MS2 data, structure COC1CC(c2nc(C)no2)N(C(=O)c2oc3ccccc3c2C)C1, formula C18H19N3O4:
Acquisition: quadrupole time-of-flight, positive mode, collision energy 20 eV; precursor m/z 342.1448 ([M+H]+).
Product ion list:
over 30%:
159.0446,258.1128
5 to 30%:
342.1459,210.0881
Collision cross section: 177.7
